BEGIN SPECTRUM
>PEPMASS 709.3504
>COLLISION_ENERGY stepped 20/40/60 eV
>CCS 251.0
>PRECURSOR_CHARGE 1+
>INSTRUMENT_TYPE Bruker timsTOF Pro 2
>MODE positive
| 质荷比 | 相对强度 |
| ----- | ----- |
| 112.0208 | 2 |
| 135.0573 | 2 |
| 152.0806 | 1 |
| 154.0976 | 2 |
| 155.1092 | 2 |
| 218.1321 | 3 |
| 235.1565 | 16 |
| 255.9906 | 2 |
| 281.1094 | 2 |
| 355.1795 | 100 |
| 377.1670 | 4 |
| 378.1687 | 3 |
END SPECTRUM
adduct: [2M+H]+
formula: C16H26N4O3S
smiles: CCc1ncncc1C(=O)NC1CCN(S(=O)(=O)C(C)(C)C)CC1
